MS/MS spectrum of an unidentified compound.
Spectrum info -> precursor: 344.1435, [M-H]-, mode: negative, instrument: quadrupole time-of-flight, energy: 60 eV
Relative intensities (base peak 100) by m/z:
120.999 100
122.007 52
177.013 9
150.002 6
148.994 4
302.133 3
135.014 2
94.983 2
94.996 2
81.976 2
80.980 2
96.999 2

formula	C18H23N3O2S
groups	amide, piperazine, thiophene
smiles	CC(=O)N1CCN(C(=O)c2cc3[nH]ccc3s2)CC12CCCCC2
